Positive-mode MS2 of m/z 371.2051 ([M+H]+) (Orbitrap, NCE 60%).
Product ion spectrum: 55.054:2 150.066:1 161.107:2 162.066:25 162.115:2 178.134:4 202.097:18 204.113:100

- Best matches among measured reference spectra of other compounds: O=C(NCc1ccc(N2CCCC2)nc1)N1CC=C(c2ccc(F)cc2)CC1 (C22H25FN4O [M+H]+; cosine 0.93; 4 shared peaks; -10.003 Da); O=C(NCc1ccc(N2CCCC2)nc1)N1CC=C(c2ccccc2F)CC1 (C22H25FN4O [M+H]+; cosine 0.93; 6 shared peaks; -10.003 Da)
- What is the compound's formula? C18H25F3N4O
- What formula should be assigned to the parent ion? C18H26F3N4O+
- MS2 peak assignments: 204.113 C11H14N3O+; 202.097 C11H12N3O+; 162.066 C8H8N3O+
- Number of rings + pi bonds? 7
- Propose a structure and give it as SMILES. O=C(NCc1ccnc(N2CCCC2)c1)NC1CCC(C(F)(F)F)CC1
- Compound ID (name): 1-{[2-(pyrrolidin-1-yl)pyridin-4-yl]methyl}-3-[4-(trifluoromethyl)cyclohexyl]urea
